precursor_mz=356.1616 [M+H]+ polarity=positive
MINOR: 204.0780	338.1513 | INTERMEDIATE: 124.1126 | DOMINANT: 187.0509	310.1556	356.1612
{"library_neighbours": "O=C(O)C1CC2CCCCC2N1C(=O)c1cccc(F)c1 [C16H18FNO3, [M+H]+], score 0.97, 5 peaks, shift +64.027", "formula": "C19H21N3O4", "precursor_ion": "C19H22N3O4+", "fragments": "310.1556 C18H20N3O2+, 204.0780 C10H10N3O2+, 187.0509 C10H7N2O2+, 124.1126 C8H14N+", "smiles": "Cc1nc(-c2cccc(C(=O)N3C(C(=O)O)CC4CCCCC43)c2)no1", "instrument": "Bruker timsTOF Pro 2", "collision_energy": "20 eV", "ccs": "185.9"}
